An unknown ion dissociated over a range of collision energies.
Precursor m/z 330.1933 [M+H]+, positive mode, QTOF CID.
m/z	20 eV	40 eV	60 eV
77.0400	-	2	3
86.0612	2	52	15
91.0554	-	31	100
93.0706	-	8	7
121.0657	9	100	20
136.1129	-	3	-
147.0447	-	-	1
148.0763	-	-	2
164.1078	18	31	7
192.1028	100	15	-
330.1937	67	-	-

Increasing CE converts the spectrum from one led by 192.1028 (C11H14NO2+) to one led by 91.0554 (C7H7+).
{"fragments": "192.1028 C11H14NO2+; 164.1078 C10H14NO+; 121.0657 C8H9O+; 91.0554 C7H7+; 86.0612 C4H8NO+", "formula": "C17H23N5O2", "smiles": "CN(C)C(=O)COc1ccccc1CNC1CCc2ncnn2C1"}
